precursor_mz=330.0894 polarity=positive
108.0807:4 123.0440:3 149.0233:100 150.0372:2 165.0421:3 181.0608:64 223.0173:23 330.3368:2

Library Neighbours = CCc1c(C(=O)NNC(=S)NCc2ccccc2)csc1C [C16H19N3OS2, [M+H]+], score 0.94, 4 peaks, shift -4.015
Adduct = [M+H]+
Candidate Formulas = C17H16NO4P (+1.3 ppm), C9H20N3O6PS (+3.3 ppm), C16H15N3O3S (-3.9 ppm); 36 CHNOPSFCl formulas within 5 ppm
Formula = C16H15N3O3S
Precursor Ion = C16H16N3O3S+
Fragments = 223.0173 C9H7N2O3S+, 181.0608 C8H9N2O3+, 149.0233 C8H5O3+
Groups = amide; aniline nitrogen; benzene ring
Smiles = Cc1cccc(NC(=S)NNC(=O)c2ccc3c(c2)OCO3)c1
Instrument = Orbitrap ID-X
Collision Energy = 20% (normalized)
